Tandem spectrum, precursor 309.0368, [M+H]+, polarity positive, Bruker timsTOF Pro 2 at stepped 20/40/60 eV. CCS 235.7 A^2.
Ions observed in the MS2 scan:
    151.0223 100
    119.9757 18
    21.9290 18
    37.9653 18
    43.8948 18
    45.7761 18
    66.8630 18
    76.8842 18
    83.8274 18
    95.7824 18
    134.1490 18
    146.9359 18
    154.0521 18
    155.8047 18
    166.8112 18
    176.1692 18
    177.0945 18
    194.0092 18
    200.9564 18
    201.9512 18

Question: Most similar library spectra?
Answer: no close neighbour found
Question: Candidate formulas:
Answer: C15H7F3O4 (-0.4 ppm), C6H9F4N4O4P (-0.7 ppm), C13H12N2O3S2 (+1.9 ppm); 87 CHNOPSFCl formulas within 10 ppm
Question: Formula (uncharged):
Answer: C13H12N2O3S2
Question: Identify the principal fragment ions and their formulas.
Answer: 151.0223 C8H7OS+
Question: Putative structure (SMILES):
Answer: O=C(O)c1csc(CNC(=O)c2sccc2C2CC2)n1
Question: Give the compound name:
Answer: 2-{[(3-cyclopropylthiophen-2-yl)formamido]methyl}-1,3-thiazole-4-carboxylic acid
